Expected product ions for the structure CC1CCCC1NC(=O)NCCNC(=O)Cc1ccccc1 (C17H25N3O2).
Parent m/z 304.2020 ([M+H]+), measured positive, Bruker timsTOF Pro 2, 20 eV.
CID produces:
87.056	13 [C3H7N2O+]
100.113	4 [C6H14N+]
162.092	100 [C10H12NO+]
179.118	70 [C10H15N2O+]
205.098	13 [C11H13N2O2+]
Collision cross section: 265.5
